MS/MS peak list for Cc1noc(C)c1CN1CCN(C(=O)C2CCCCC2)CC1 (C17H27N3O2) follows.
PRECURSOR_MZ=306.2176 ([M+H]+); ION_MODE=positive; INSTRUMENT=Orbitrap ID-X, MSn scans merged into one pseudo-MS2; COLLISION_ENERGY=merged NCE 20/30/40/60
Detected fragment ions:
Peak: 306.218 / 11
Peak: 197.165 / 75
Peak: 196.144 / 7
Peak: 110.060 / 97
Peak: 87.091 / 26
Peak: 83.085 / 25
Peak: 68.049 / 100
Peak: 55.054 / 20
Peak: 53.026 / 7
Peak: 52.018 / 4
Peak: 43.018 / 24
Peak: 42.034 / 5
